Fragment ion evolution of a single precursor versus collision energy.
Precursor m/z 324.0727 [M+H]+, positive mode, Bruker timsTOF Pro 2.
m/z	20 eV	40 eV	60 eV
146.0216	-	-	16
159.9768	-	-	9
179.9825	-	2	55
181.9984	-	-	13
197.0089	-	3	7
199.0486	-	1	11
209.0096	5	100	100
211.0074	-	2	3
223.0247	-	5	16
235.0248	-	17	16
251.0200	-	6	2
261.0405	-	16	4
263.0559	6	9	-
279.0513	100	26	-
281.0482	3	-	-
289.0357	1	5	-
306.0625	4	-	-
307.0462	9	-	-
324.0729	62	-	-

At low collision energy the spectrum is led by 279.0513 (C11H11ClF3N2O+); at high energy, 209.0096 (C7H5ClF3N2+) takes over.
- Top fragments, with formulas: 279.0513 C11H11ClF3N2O+, 261.0405 C11H9ClF3N2+, 235.0248 C9H7ClF3N2+, 223.0247 C8H7ClF3N2+, 209.0096 C7H5ClF3N2+, 199.0486 C9H6F3N2+, 181.9984 C6H4ClF3N+, 179.9825 C6H2ClF3N+
- What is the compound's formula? C12H13ClF3N3O2
- Structure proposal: NC(=O)C1(O)CCCN(c2ncc(C(F)(F)F)cc2Cl)C1
